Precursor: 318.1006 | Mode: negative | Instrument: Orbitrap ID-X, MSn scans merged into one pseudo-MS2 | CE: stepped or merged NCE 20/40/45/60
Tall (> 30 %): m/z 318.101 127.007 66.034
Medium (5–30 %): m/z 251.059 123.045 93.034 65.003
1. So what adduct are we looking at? [M-H]-
2. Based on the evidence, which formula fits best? C16H18ClN3O2
3. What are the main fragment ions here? 251.059 C12H12ClN2O2-; 127.007 C5H4ClN2-; 123.045 C7H7O2-; 66.034 C4H4N-
4. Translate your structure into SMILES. O=C(CC1(n2cccc2)CCOCC1)Nc1ccc(Cl)cn1
